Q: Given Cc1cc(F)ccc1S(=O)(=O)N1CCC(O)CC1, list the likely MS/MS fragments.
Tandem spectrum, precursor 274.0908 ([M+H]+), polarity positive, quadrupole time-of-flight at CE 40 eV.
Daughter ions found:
low abundance: [100.0764 84.0812 83.0727]
less abundant: [173.0073 83.0293 82.0650 72.0443]
abundant: [109.0452]
